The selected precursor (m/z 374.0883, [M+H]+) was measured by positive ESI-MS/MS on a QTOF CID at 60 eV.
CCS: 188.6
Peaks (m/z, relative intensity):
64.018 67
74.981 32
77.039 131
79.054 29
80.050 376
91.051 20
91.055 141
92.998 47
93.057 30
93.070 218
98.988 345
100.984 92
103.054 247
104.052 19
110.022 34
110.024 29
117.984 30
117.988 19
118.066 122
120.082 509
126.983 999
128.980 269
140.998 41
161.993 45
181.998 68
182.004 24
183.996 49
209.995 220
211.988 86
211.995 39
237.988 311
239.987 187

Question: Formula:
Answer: C16H15ClF3N3O2
Question: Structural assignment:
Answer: C1CC(c2ccc[nH]2)N(C(=O)c2cnc(OCC(F)(F)F)c(Cl)c2)C1
